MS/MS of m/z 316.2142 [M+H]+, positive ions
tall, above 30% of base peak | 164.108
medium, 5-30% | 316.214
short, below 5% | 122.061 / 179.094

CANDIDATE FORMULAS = C14H26FN5O2 (-0.4 ppm), C16H30ClN3O (-2.6 ppm), C17H25N5O (+3.2 ppm), C12H25F4N5 (+7.3 ppm), C16H29NO5 (+7.5 ppm); 10 CHNOPSFCl formulas within 10 ppm
FORMULA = C17H25N5O
FRAGMENTS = 164.108 C10H14NO+
SMILES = Cc1cc(C(=O)NCCc2nncn2C2CC2)c(C)n1C(C)C
INSTRUMENT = Bruker timsTOF Pro 2
COLLISION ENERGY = 20 eV
